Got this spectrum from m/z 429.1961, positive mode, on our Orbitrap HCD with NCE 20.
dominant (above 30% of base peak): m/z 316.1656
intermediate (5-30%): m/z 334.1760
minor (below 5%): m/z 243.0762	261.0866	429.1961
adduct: [M+H]+
neutral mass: 428.1882
formula: C22H28N4O3S
fragments: 316.1656 C17H22N3O3+, 243.0762 C13H11N2O3+
smiles: CCN(CC)CCCN1C(=O)C(O)=C(C(=O)c2sc(C)nc2C)C1c1ccncc1
